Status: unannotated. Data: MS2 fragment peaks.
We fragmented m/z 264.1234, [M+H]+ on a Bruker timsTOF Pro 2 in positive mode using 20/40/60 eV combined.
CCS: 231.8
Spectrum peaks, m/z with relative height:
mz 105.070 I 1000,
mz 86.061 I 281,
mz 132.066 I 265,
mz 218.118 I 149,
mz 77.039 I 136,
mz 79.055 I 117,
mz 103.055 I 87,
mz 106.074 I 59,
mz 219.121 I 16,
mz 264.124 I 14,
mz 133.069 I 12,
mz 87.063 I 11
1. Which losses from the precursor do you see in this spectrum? CH2O2 (formic acid (or H2O + CO)) to 218.118
2. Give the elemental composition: C14H17NO4
3. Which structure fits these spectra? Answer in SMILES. c1(CC(=O)NC2CCOC2C(=O)O)ccc(C)cc1
